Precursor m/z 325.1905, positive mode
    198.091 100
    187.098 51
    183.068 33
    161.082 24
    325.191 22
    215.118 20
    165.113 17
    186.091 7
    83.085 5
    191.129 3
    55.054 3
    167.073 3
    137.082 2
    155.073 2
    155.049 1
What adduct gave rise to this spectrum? [M+H]+. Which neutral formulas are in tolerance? C15H25ClN6 (+0.9 ppm), C20H24N2O2 (-1.7 ppm), C15H24F4N2O (+2.3 ppm); 13 CHNOPSFCl formulas within 5 ppm. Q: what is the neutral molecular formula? C20H24N2O2. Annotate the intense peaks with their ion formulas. 215.118 C13H15N2O+, 198.091 C13H12NO+, 183.068 C12H9NO+. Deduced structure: COc1ccc(-c2ncccc2CNC(=O)CC2CCCC2)cc1. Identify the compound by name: 2-CYCLOPENTYL-N-{[2-(4-METHOXYPHENYL)PYRIDIN-3-YL]METHYL}ACETAMIDE. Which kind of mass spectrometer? Orbitrap ID-X. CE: NCE 45.
